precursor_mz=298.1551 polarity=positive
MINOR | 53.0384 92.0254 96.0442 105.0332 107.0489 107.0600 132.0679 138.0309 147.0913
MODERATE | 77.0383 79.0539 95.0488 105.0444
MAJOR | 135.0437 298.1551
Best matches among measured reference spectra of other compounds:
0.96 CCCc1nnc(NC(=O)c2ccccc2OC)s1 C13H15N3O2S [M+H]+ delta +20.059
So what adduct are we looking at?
[M+H]+
Monoisotopic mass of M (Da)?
297.1477
Formulas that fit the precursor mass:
C17H19N3O2 (+0.3 ppm), C9H21ClFN7O (-0.6 ppm), C10H19N9S (-2.0 ppm), C12H22F3N3S (-2.8 ppm), C12H19F4N3O (+4.7 ppm); 11 CHNOPSFCl formulas within 5 ppm
Formula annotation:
C17H19N3O2
Which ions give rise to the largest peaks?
135.0437 C8H7O2+, 95.0488 C6H7O+, 79.0539 C6H7+
Elucidated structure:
COc1ccccc1C(=O)NC1CCN(c2ccccn2)C1
Which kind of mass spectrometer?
Orbitrap ID-X
CE:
merged NCE 15/20/30/60
